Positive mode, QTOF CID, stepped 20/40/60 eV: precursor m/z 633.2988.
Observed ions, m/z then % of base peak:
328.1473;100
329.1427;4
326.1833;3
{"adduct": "[2M+Na]+", "formula": "C16H23N3OS"}
